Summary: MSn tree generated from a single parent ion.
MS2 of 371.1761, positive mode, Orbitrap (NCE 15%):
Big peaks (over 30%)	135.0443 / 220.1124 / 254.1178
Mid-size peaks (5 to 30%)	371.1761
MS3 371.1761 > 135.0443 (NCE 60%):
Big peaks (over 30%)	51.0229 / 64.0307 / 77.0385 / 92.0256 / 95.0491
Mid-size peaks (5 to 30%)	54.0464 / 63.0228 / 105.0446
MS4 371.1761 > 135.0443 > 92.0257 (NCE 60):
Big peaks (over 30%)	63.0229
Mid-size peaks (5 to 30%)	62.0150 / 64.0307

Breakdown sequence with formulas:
C24H23N2O2+ -(C16H16N2)-> C8H7O2+ -(C2H3O)-> C6H4O+
Precursor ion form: [M+H]+. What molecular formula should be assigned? C24H22N2O2. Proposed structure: COc1cccc(C(=O)NCC(c2ccccc2)c2c[nH]c3ccccc23)c1.
